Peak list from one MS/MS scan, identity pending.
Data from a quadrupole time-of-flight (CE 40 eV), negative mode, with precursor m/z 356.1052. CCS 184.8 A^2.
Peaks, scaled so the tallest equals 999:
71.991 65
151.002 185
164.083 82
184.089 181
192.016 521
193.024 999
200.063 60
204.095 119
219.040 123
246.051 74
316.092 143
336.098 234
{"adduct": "[M-H]-", "formula": "C16H18F3N3OS", "smiles": "CCCN(CC(=O)Nc1nc(-c2ccc(F)cc2)cs1)CC(F)F", "name": "2-[(2,2-difluoroethyl)(propyl)amino]-N-[4-(4-fluorophenyl)-1,3-thiazol-2-yl]acetamide"}
